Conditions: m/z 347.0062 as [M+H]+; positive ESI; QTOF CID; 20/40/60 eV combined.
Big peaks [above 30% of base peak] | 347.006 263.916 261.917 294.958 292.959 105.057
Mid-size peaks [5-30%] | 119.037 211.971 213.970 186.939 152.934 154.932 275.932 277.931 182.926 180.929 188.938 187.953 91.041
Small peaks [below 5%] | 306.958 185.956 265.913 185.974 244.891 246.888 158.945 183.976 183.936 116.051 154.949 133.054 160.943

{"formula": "C12H15BrN2O3S", "smiles": "CN(C(=O)c1ccc(Br)c(S(N)(=O)=O)c1)C1CCC1"}
